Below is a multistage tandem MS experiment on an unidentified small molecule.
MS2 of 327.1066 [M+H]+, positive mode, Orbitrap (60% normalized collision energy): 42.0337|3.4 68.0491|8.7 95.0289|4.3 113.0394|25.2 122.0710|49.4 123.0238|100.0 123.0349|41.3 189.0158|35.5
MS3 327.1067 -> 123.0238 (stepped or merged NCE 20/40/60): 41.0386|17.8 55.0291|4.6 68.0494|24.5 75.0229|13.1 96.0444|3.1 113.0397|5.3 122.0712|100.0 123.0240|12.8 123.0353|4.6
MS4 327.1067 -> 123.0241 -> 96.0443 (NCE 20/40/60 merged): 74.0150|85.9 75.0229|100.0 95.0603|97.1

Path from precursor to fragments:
C14H14F3N4O2+ -(C7H10F2N4O)-> C7H4FO+
FORMULA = C14H13F3N4O2
SMILES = O=C(NC1CCCn2ncnc21)c1ccccc1OC(F)(F)F
